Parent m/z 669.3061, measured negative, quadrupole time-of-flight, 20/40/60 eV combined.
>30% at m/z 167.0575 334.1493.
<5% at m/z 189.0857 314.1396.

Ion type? [2M-H]-. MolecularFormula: C13H20F3N5O2. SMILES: C(OC)c1nnc(CNC(=O)N2CCCC(C(F)(F)F)C2C)[nH]1. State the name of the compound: N-{[5-(methoxymethyl)-4H-1,2,4-triazol-3-yl]methyl}-2-methyl-3-(trifluoromethyl)piperidine-1-carboxamide.
